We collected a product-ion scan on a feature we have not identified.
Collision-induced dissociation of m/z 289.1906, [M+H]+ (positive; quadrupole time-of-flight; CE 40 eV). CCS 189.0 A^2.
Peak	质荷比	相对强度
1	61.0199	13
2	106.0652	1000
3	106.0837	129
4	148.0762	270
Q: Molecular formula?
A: C17H24N2O2
Q: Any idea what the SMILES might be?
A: CC(=O)Nc1cccc(CN2CCC3(CCOCC3)C2)c1
